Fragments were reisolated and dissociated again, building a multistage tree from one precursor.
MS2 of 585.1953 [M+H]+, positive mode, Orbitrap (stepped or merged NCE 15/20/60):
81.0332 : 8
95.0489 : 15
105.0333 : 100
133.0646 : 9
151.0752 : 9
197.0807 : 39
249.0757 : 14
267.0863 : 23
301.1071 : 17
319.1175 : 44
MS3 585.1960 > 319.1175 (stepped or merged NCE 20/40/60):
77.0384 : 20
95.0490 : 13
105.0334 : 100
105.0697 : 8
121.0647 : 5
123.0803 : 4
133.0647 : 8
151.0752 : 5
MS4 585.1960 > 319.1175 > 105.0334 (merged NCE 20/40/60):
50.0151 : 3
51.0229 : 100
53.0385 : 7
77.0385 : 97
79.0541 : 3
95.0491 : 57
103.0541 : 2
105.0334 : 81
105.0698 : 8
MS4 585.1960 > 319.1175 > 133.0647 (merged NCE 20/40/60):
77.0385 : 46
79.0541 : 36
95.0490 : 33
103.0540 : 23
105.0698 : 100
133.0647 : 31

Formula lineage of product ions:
C30H33O12+ -(C13H14O6)-> C17H19O6+ -(C10H14O5)-> C7H5O+
C30H33O12+ -(C13H14O6)-> C17H19O6+ -(C8H10O5)-> C9H9O+
1. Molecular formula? C30H32O12
2. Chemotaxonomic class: Lipids and lipid-like molecules / Prenol lipids
3. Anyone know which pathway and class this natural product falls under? Terpenoids / Monoterpenoids / Pinane monoterpenoids
4. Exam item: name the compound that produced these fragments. Benzoylalbiflorin
5. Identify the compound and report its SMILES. CC12CC(O)C3CC1(OC1OC(COC(=O)c4ccccc4)C(O)C(O)C1O)C3(COC(=O)c1ccccc1)C(=O)O2
6. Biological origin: Paeonia lactiflora, Paeonia veitchii, Paeonia delavayi
